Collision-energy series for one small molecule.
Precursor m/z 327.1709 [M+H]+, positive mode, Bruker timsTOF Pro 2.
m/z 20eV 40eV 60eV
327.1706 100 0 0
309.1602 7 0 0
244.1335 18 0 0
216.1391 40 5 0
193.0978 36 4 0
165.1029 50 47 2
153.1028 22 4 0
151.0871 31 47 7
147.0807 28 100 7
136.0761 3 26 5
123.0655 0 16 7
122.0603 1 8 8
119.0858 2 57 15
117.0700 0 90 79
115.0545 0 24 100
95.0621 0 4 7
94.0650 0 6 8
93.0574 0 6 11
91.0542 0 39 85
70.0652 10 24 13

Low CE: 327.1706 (C19H23N2O3+) most intense. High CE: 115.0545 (C9H7+) most intense.
fragments	244.1335 C15H18NO2+, 216.1391 C14H18NO+, 193.0978 C10H13N2O2+, 165.1029 C9H13N2O+, 153.1028 C8H13N2O+, 151.0871 C8H11N2O+, 147.0807 C10H11O+, 136.0761 C8H10NO+
formula	C19H22N2O3
smiles	c12cc(OCC(=O)N3CCCC3c3cc(C)on3)ccc1CCC2
name	2-(2,3-dihydro-1H-inden-5-yloxy)-1-[2-(5-methyl-1,2-oxazol-3-yl)pyrrolidin-1-yl]ethan-1-one
